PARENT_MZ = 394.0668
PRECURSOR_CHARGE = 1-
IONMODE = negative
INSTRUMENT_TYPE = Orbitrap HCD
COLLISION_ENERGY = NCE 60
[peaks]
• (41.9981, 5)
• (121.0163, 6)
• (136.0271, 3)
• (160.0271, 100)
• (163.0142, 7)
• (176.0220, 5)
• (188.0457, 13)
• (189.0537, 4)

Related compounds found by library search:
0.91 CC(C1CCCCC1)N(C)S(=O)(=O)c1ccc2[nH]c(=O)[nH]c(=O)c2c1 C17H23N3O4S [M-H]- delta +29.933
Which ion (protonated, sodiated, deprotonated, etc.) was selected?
[M-H]-
MolecularFormula:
C17H15F2N3O4S
Determine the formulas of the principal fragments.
160.0271 C8H4N2O2-, 41.9981 CNO-
Key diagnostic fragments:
41.9981 = cyanate
Detected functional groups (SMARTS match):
sulfonamide; benzene ring; pyrimidine; aryl fluoride
Give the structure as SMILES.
CC(c1cc(F)ccc1F)N(C)S(=O)(=O)c1ccc2[nH]c(=O)[nH]c(=O)c2c1
